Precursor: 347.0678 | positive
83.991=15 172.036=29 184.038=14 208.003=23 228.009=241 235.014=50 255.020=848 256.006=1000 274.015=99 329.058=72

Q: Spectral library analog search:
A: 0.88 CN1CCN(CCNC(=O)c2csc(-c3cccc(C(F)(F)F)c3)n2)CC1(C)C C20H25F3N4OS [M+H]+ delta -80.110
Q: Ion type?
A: [M+H]+
Q: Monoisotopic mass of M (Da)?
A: 346.0599
Q: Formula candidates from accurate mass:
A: C14H13F3N2O3S (+1.8 ppm), C9H8F6N6O2 (-2.2 ppm), C12H18F3O4PS (-3.0 ppm), C10H17F6O2PS (+4.1 ppm), C11H17F2O8P (-6.9 ppm); 127 CHNOPSFCl formulas within 10 ppm
Q: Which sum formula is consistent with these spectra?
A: C14H13F3N2O3S
Q: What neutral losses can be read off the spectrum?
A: H2O (water) to 329.058
Q: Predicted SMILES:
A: O=C(NC(CO)CO)c1csc(-c2cccc(C(F)(F)F)c2)n1
Q: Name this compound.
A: N-(1,3-dihydroxypropan-2-yl)-2-[3-(trifluoromethyl)phenyl]-1,3-thiazole-4-carboxamide
Q: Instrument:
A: Bruker timsTOF Pro 2
Q: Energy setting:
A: 40 eV
Q: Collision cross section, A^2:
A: 177.8
